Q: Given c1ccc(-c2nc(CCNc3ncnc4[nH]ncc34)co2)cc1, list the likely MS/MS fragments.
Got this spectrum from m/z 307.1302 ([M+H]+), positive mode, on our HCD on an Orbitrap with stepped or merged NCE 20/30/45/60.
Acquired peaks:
- MAJOR: 104.0497, 148.0620, 172.0758, 307.1301
- MODERATE: 69.0335, 103.0545, 105.0337, 115.0547, 117.0702, 136.0618, 144.0811, 160.0757
